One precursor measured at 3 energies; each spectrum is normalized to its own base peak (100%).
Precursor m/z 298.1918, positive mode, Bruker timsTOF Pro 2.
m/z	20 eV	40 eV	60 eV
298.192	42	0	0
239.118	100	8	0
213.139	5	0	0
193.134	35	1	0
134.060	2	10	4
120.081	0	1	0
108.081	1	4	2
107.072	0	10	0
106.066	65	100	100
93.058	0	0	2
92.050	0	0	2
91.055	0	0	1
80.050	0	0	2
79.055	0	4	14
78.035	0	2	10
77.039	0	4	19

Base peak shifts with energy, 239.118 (C15H15N2O+) first, then 106.066 (C7H8N+) at the top of the ramp.
What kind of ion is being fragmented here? [M+H]+. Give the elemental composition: C18H23N3O. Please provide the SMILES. Cc1cc(NCc2cccnc2C)ccc1C(=O)NC(C)C.
